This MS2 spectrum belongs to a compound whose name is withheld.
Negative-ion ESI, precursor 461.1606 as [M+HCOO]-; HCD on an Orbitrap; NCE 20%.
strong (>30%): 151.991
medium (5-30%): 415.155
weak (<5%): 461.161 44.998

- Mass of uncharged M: 416.1615
- Formula, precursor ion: C22H26ClN4O5-
- Label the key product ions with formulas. 415.155 C21H24ClN4O3-; 151.991 C7H3ClNO-
- Formula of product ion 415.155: C21H24ClN4O3-
- What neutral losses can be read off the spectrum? CH2O2 (formic acid from the adduct) to 415.155
- State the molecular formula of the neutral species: C21H25ClN4O3
- double_bond_equivalents: 11
- What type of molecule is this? Benzenoids / Phenol ethers
- Groups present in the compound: amide; alcohol; nitrile; benzene ring; pyrazole; aryl chloride
- Output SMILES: OCCn1cc(C(=O)NC2C(C)(C)C(Oc3ccc(C#N)c(Cl)c3)C2(C)C)cn1
- Which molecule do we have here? Androgen receptor antagonist 1
